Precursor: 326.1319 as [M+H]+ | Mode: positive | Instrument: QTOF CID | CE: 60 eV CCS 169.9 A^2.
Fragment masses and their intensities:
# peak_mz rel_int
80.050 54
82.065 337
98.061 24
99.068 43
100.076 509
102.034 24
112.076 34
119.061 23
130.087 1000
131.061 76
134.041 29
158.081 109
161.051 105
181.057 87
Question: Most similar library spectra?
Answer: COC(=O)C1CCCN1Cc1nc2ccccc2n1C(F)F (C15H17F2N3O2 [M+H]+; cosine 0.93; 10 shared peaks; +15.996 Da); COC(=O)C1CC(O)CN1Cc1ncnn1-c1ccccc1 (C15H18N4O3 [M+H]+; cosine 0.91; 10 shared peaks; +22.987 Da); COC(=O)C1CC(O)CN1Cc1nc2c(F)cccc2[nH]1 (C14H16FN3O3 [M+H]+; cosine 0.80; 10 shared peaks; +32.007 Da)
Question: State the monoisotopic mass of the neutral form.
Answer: 325.1238
Question: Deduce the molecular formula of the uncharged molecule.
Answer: C15H17F2N3O3
Question: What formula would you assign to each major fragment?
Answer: 181.057 C9H7F2N2+; 161.051 C9H6FN2+; 158.081 C7H12NO3+; 131.061 C8H7N2+; 130.087 C6H12NO2+; 100.076 C5H10NO+; 82.065 C5H8N+; 80.050 C5H6N+
Question: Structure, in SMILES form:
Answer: COC(=O)C1CC(O)CN1Cc1nc2ccccc2n1C(F)F
